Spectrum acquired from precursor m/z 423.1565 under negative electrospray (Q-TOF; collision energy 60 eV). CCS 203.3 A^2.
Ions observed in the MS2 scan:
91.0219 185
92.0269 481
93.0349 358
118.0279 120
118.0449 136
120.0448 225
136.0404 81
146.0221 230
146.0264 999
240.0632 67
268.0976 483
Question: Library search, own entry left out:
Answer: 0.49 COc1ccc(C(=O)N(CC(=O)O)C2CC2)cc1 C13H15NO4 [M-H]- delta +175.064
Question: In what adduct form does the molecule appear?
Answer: [M+HCOO]-
Question: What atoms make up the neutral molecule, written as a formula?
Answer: C22H22N2O4
Question: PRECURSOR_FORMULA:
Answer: C23H23N2O6-
Question: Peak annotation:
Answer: 268.0976 C16H14NO3-; 146.0264 C8H4NO2-; 120.0448 C7H6NO-; 93.0349 C6H5O-; 92.0269 C6H4O-
Question: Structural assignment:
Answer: Cc1noc(C)c1COc1cccc(C(=O)NC2CCOc3ccccc32)c1
Question: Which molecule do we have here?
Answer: N-(3,4-dihydro-2H-1-benzopyran-4-yl)-3-[(3,5-dimethyl-1,2-oxazol-4-yl)methoxy]benzamide
